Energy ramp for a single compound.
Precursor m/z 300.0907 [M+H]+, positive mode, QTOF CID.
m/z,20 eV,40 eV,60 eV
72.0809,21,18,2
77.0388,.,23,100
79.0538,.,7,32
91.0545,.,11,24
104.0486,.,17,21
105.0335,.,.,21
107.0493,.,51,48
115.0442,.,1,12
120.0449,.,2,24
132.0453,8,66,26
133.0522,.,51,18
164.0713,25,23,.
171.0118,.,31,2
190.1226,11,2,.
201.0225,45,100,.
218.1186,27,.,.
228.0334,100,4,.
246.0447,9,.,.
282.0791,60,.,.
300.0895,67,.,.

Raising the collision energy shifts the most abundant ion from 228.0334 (C9H10NO4S+) to 77.0388 (C6H5+).
MS2 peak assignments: 282.0791 C13H16NO4S+, 228.0334 C9H10NO4S+, 201.0225 C8H9O4S+, 171.0118 C7H7O3S+, 107.0493 C7H7O+, 105.0335 C7H5O+, 91.0545 C7H7+, 79.0538 C6H7+
Molecular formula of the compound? C13H17NO5S
Write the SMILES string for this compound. O=S(=O)(NC(C)C=C)c1ccc(OC)c(CC(=O)O)c1
